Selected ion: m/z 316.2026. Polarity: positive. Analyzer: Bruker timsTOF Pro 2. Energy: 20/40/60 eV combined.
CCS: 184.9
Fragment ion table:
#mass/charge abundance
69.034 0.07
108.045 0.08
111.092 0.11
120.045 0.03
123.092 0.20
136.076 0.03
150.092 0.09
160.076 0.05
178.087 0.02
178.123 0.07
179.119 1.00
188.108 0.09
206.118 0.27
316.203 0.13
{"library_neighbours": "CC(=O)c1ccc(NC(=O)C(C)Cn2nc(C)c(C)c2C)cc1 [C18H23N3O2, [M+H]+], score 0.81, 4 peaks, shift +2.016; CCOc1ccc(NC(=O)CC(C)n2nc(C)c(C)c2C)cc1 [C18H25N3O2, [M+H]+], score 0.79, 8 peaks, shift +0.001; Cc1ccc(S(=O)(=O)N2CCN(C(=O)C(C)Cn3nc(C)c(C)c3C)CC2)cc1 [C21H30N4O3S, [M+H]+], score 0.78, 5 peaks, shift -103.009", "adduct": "[M+H]+", "formula": "C18H25N3O2", "fragments": "206.118 C12H16NO2+; 188.108 C12H14NO+; 179.119 C10H15N2O+; 150.092 C9H12NO+; 123.092 C7H11N2+; 111.092 C6H11N2+; 108.045 C6H6NO+; 69.034 C4H5O+", "smiles": "CCOc1ccc(NC(=O)C(C)Cn2nc(C)c(C)c2C)cc1"}
